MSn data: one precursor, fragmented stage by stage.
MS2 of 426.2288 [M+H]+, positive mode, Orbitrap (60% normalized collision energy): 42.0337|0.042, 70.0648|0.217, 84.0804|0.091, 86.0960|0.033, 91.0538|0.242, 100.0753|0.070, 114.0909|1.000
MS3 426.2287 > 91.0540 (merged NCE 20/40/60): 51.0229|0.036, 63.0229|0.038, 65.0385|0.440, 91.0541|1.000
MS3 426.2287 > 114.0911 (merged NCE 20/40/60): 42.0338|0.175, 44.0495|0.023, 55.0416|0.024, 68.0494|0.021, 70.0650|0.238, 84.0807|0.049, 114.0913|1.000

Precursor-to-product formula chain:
C26H28N5O+ -(C19H21N5O)-> C7H7+
C26H28N5O+ -(C20H16N4)-> C6H12NO+
formula: C26H27N5O
smiles: Cc1c(Cc2ccccc2)c(NCCN2CCOCC2)n2c(nc3ccccc32)c1C#N
